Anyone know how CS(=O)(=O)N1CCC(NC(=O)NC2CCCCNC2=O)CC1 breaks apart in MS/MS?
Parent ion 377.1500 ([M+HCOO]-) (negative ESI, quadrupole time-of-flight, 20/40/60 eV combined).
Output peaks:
ion at 127.0877, 37 "C6H11N2O-"; ion at 177.0699, 6 "C6H13N2O2S-"; ion at 203.0499, 23 "C7H11N2O3S-"; ion at 331.1446, 100 "C13H23N4O4S-"; ion at 377.1494, 68
Ion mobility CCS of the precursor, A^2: 187.6
